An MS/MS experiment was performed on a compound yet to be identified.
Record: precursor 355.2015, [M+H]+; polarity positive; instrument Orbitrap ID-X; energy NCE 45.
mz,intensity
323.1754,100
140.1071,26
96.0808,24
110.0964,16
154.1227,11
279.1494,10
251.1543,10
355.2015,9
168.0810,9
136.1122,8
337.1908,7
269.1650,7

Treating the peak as [M+H]+ leaves a neutral of 355.2015 - 1.0073 = 354.1942 Da.
Filtering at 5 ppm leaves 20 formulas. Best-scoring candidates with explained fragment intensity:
C21H26N2O3 -0.3 ppm, 100%
C12H28FN6O3P -0.6 ppm, 100%
C11H24F2N8O3 +0.8 ppm, 96%
C13H30N4O5S +1.5 ppm, 92%
Tied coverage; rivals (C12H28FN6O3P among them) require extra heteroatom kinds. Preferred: C21H26N2O3, -0.3 ppm, RDBE 10.
Fragment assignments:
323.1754 C20H23N2O2+, loss of methanol (CH4O)
279.1494 C18H19N2O+, loss of C3H8O2
251.1543 C17H19N2+, loss of C4H8O3
168.0810 C12H10N+, loss of C9H17NO3
154.1227 C9H16NO+, loss of C12H11NO2
140.1071 C8H14NO+, loss of C13H13NO2
136.1122 C9H14N+, loss of C12H13NO3
110.0964 C7H12N+, loss of C14H15NO3
96.0808 C6H10N+, loss of C15H17NO3
These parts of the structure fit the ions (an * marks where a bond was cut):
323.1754 *C(=O)C1=C2Nc3ccccc3C23CCN2CCCC(C(C)O)(C1)C23
251.1543 *C1=C2Nc3ccccc3C23CCN2CCCC(*)(C1)C23
The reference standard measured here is Minovincinine, C21H26N2O3, COC(=O)C1=C2Nc3ccccc3C23CCN2CCCC(C(C)O)(C1)C23.
What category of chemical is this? Aspidospermatan-type alkaloids
